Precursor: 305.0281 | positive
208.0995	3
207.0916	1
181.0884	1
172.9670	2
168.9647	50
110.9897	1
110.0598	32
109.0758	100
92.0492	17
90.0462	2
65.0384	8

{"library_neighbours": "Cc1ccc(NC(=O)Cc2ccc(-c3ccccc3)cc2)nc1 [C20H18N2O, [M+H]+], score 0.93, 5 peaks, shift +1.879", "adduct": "[M+H]+", "formula": "C14H13BrN2O", "fragments": "168.9647 C7H6Br+, 109.0758 C6H9N2+, 92.0492 C6H6N+", "groups": "amide; benzene ring; pyridine; aryl bromide", "name": "2-(4-bromophenyl)-N-(6-methylpyridin-2-yl)acetamide", "smiles": "Cc1cccc(NC(=O)Cc2ccc(Br)cc2)n1", "instrument": "Orbitrap ID-X", "collision_energy": "NCE 60"}
